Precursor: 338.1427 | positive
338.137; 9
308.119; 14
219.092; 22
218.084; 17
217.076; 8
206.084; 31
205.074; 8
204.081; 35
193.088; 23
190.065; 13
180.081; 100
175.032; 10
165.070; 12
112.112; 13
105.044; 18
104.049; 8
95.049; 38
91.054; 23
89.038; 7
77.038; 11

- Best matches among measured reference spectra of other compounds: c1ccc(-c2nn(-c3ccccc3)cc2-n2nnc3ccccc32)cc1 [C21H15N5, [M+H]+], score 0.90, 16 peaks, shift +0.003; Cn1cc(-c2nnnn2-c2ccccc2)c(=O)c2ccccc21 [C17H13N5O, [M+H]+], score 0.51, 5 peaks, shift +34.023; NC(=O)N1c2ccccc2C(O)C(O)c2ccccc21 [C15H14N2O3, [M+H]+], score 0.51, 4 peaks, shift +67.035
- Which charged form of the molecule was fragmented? [M+H]+
- Proposed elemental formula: C18H19N5S
- Main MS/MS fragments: 180.081 C13H10N+; 175.032 C9H7N2S+
- Fragment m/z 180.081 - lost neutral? C5H10N4S
- Structure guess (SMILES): c1cnc2nc(C3CCN(c4nnc(C5CC5)s4)CC3)ccc2c1
- Instrument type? Orbitrap ID-X
- CE: 60% (normalized)
